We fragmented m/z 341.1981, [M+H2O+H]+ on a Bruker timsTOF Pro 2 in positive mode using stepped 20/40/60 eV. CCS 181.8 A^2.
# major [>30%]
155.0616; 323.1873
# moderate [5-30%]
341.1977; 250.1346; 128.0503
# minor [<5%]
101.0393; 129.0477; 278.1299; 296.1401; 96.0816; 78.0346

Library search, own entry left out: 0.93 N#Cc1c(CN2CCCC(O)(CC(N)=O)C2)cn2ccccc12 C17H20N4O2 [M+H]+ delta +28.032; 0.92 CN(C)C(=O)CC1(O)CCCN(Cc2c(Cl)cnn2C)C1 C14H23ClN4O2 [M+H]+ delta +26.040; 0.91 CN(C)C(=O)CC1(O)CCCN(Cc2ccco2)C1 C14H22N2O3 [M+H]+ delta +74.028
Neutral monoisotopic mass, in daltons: 322.1794
Formula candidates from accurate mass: C16H23FN4O2 (-0.8 ppm), C19H22N4O (+2.8 ppm), C11H23F5N4O (+3.3 ppm), C9H20F2N10O (+4.0 ppm), C13H24F2N4O3 (-4.3 ppm); 24 CHNOPSFCl formulas within 10 ppm
Candidate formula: C19H22N4O
Can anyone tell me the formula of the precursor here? C19H25N4O2+
Determine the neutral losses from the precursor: H2O (water) to 323.1873
Proposed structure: Cc1cccc2[nH]cc(CCNC(=O)NC(C)c3ccncc3)c12
Chemical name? 3-[2-(4-methyl-1H-indol-3-yl)ethyl]-1-[1-(pyridin-4-yl)ethyl]urea
